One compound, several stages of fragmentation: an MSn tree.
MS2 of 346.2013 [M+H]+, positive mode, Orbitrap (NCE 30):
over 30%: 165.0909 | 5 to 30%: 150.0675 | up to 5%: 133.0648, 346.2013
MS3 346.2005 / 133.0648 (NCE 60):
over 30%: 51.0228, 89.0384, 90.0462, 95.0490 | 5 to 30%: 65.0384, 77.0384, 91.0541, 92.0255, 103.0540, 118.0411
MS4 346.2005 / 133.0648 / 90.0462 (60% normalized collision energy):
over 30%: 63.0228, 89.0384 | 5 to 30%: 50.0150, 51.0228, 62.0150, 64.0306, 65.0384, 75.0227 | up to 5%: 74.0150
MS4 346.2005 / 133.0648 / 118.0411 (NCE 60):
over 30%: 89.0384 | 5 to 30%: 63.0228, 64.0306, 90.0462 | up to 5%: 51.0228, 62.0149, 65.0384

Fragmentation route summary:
C20H28NO4+, minus C11H19NO3 gives C9H9O+, minus C2H3O gives C7H6+
C20H28NO4+, minus C11H19NO3 gives C9H9O+, minus CH3 gives C8H6O+
Determine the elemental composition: C20H27NO4. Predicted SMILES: COc1ccc(CCNCC(O)COc2cccc(C)c2)cc1OC. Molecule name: Bevantolol.
